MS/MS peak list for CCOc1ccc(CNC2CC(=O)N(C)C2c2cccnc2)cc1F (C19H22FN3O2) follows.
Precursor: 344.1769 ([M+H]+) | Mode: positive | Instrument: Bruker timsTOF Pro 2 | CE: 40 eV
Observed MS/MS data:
```
94.0654 [0.11]
96.0447 [0.05]
105.0335 [0.02]
123.0918 [0.09]
125.0401 [1.00]
153.0712 [0.17]
```
CCS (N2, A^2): 177.6
